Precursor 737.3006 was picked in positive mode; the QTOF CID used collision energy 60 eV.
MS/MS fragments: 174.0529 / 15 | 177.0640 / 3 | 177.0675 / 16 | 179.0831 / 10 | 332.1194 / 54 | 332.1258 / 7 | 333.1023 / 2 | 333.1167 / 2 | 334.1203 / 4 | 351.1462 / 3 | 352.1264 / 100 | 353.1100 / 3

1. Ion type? [2M+H]+
2. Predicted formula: C17H19F3N4O2
3. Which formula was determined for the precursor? C34H39F6N8O4+
4. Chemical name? N-[3-(aminomethyl)-5-(trifluoromethyl)phenyl]-5,6-diethyl-3-oxo-2,3-dihydropyridazine-4-carboxamide
5. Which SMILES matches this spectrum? CCc1n[nH]c(=O)c(C(=O)Nc2cc(CN)cc(C(F)(F)F)c2)c1CC
